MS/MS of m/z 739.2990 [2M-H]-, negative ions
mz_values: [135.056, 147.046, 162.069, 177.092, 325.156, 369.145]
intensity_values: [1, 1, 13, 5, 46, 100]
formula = C20H22N2O5
fragments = 369.145 C20H21N2O5-, 325.156 C19H21N2O3-, 177.092 C11H13O2-
smiles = COc1cc2c(cc1OC)C(CC(=O)O)N(C(=O)c1cccc(C)n1)CC2
instrument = Bruker timsTOF Pro 2
collision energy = stepped 20/40/60 eV
ccs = 262.9
